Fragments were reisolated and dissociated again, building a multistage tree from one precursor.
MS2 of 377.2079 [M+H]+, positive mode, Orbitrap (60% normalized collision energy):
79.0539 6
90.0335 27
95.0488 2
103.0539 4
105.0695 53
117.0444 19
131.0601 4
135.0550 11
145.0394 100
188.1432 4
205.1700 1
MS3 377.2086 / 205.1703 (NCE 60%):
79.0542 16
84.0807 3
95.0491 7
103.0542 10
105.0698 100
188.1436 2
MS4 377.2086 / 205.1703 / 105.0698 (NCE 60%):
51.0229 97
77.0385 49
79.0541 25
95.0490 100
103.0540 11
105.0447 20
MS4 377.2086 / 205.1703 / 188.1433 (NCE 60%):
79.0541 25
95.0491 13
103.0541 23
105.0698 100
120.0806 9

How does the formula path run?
C21H25N6O+, minus C8H4N4O gives C13H21N2+, minus C5H12N2 gives C8H9+
C21H25N6O+, minus C8H4N4O gives C13H21N2+, minus H3N gives C13H18N+
Question: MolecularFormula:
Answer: C21H24N6O
Question: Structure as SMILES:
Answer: n1cn(-c2ccc(C(=O)NCC3CCN(CCc4ccccc4)C3)cc2)nn1
